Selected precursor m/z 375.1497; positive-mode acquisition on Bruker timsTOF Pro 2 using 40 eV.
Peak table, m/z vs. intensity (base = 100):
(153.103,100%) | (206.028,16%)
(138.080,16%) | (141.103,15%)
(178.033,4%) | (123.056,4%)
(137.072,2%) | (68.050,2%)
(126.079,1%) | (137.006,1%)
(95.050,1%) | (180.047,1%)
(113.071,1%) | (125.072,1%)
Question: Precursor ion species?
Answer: [M+H]+
Question: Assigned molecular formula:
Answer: C18H22N4O3S
Question: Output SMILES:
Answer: O=C(NCc1c(CC)nn(C)c1OC)c1sc(-c2ccc(C)o2)nc1C
